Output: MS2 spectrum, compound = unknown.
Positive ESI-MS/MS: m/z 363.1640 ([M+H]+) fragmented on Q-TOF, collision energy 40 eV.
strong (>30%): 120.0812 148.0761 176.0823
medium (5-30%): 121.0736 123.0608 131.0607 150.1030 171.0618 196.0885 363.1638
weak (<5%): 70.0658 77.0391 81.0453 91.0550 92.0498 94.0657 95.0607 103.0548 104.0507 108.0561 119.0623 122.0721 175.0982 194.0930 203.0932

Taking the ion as [M+H]+, the neutral mass is 363.1640 - 1.0073 = 362.1567 Da.
Only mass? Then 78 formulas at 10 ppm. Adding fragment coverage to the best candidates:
C16H25F2N2O3P -1.0 ppm, 100%
C13H18N10O3 +1.1 ppm, 100%
C18H20F2N4O2 +3.6 ppm, 100%
Both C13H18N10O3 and C18H20F2N4O2 rationalize the MS/MS pattern to the same extent, and the correct formula is C18H20F2N4O2 (+3.6 ppm, RDBE 10).
How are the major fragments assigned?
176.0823 C9H10N3O+, loss of C9H11F2NO
148.0761 C9H10NO+, loss of C9H11F2N3O
131.0607 C8H7N2+, loss of C10H14F2N2O2
123.0608 C8H8F+, loss of C10H13FN4O2
120.0812 C8H10N+, loss of C10H11F2N3O2
Fragment-to-structure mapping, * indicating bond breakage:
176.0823 *C(=O)c1ccc(N2CCCC2)nn1
148.0761 *C(=O)NCc1cc(C)ccc1*
120.0812 *NCc1cc(C)ccc1*
Record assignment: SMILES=Cc1ccc(OC(F)F)c(CNC(=O)c2ccc(N3CCCC3)nn2)c1; formula=C18H20F2N4O2
